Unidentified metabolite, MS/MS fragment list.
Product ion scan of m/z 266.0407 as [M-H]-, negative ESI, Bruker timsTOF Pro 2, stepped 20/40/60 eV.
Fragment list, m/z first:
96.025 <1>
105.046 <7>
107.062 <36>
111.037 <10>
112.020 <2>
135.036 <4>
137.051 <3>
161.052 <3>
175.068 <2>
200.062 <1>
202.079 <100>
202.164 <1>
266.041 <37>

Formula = C11H10FN3O2S
Smiles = Cc1ccnc(NS(=O)(=O)c2cncc(F)c2)c1
Name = 5-fluoro-N-(4-methylpyridin-2-yl)pyridine-3-sulfonamide
